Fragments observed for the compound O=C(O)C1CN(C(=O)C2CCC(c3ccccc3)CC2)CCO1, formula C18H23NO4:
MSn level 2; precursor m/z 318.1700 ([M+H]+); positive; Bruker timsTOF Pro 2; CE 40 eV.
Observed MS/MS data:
{"mz_array": [79.055, 81.070, 86.061, 91.055, 117.071, 132.066, 159.117], "intensity_array": [2, 10, 7, 100, 12, 5, 6], "assignment": ["C6H7+", "C6H9+", "C4H8NO+", "C7H7+", "C9H9+", "C5H10NO3+", "C12H15+"]}
CCS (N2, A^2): 178.7
